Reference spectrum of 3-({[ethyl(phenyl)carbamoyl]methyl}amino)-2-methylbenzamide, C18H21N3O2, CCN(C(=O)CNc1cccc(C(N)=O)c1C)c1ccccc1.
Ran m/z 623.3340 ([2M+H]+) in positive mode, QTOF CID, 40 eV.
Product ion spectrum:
94.064 = 33
122.097 = 719
163.087 = 1000
295.144 = 368
312.172 = 434
